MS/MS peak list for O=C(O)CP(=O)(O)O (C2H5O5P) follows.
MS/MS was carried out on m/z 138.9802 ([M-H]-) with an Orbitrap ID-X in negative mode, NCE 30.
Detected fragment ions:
78.959:1.00 [O3P-]
94.990:0.30 [CH4O3P-]
76.979:0.04 [CH2O2P-]
